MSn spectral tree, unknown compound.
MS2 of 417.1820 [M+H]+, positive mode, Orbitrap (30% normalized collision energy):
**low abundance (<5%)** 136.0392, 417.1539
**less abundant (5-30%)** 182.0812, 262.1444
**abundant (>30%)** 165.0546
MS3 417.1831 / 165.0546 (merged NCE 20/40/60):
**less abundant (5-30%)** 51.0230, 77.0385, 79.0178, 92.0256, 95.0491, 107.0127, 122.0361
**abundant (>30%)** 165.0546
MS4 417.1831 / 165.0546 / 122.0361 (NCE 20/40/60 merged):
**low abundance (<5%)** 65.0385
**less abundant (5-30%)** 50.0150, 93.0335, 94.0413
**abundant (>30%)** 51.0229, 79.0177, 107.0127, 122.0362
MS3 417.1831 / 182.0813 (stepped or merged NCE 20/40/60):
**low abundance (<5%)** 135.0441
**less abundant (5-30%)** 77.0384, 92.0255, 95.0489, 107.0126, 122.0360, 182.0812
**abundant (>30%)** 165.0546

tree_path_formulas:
C22H26FN2O5+, minus C13H17FN2O2 gives C9H9O3+, minus C2H3O gives C7H6O2+
C22H26FN2O5+, minus C13H14FNO2 gives C9H12NO3+
Question: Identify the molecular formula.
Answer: C22H25FN2O5
Question: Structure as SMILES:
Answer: COc1ccc(C(=O)NC2CCCC(OC(=O)Nc3ccc(F)cc3)C2)c(OC)c1
